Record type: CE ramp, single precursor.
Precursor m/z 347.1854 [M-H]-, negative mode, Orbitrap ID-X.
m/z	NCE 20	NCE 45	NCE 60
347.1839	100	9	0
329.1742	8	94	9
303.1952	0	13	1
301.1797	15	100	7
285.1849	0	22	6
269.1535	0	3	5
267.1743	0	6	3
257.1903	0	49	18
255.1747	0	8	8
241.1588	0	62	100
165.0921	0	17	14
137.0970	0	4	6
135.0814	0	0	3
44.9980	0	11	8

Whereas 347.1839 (C20H27O5-) is the most intense fragment under gentle conditions, 241.1588 (C17H21O-) prevails under harsh ones.
{"fragments": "329.1742 C20H25O4-, 303.1952 C19H27O3-, 301.1797 C19H25O3-, 285.1849 C19H25O2-, 257.1903 C18H25O-, 241.1588 C17H21O-, 165.0921 C10H13O2-, 44.9980 CHO2-", "formula": "C20H28O5", "smiles": "OC(=O)C12CC(=C)C(CCC1C1(C)CCCC3(C)C(=O)OC(O)C31)C2"}
